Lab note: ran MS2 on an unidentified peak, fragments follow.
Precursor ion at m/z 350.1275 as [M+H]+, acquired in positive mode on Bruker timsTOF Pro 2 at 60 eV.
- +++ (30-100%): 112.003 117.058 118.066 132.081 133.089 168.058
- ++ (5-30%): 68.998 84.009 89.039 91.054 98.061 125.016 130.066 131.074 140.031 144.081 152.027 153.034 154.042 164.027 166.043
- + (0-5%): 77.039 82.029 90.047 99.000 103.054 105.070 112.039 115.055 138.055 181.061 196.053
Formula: C17H20ClN3O3
Smiles: CCOc1cc(C(=O)N2CCN(c3cccc(Cl)c3C)CC2)on1
